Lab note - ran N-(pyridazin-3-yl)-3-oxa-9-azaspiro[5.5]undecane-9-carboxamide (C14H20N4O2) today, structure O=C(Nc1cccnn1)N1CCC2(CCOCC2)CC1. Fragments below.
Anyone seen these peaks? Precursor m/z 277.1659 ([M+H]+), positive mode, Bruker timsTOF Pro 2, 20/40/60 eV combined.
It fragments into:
MAJOR, >30%:
277.166 / 156.139 / 122.036 / 182.119
MODERATE, 5-30%:
140.108 / 93.071 / 152.108 / 95.086 / 110.097 / 91.055 / 77.040 / 79.055
MINOR, <5%:
81.071 / 112.077 / 164.108 / 121.102 / 109.102 / 107.086 / 96.083 / 105.071
CCS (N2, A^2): 168.7
